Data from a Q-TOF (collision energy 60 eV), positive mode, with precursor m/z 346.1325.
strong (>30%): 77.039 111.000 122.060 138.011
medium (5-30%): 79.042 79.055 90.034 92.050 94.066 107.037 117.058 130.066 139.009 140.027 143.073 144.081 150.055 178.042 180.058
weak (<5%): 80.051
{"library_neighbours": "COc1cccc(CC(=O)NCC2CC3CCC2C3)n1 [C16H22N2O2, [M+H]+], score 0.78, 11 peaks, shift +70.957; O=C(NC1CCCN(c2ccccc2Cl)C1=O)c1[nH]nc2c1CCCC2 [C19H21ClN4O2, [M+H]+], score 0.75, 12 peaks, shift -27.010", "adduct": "[M+H]+", "neutral_mass": "345.1244", "formula": "C18H20ClN3O2", "fragments": "138.011 C7H5ClN+, 122.060 C7H8NO+, 111.000 C6H4Cl+, 79.042 C5H5N+, 77.039 C6H5+", "smiles": "c1(CC(=O)NC2CCN(c3ccc(Cl)cc3)C2)cccc(OC)n1"}
